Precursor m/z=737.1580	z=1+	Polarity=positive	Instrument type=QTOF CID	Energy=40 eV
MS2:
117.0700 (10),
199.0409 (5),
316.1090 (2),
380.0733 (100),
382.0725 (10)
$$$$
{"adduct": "[2M+Na]+", "formula": "C19H16FNO3S", "fragments": "117.0700 C9H9+", "smiles": "O=S(=O)(CC=Cc1ccccc1)Cc1coc(-c2ccc(F)cc2)n1"}
